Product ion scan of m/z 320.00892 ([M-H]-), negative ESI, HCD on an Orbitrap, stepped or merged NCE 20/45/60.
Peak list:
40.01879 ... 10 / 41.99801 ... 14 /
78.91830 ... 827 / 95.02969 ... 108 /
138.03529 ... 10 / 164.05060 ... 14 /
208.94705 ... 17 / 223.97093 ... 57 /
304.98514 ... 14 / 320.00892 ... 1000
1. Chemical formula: C15H13BrFNO
2. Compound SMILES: C(=O)(NC(C)c1ccc(Br)cc1)c1ccc(F)cc1
3. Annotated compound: N-[1-(4-bromophenyl)ethyl]-4-fluorobenzamide
